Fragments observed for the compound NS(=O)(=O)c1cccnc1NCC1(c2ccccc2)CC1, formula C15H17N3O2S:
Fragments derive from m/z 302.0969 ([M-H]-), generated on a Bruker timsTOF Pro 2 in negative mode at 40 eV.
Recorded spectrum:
strong (>30%): 77.964 [NO2S-] 93.046 [C5H5N2-] 144.045 157.008 [C5H5N2O2S-] 172.018 [C5H6N3O2S-] 302.094 [C15H16N3O2S-]
medium (5-30%): 78.972 [HNO2S-] 79.980 [H2NO2S-] 107.049 117.073 118.042 124.994 [C5H3NOS-] 144.079 173.017 [C9H5N2S-] 184.021
